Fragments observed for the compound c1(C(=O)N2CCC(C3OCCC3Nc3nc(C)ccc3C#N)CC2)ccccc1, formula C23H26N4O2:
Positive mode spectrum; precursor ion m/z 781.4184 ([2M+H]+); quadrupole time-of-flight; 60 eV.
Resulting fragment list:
77.0392 5 C6H5+
105.0329 28 C7H5O+
107.0850 4 C8H11+
160.0894 11
258.1488 4 C16H20NO2+
285.1707 10 C16H21N4O+
391.2136 100 C23H27N4O2+
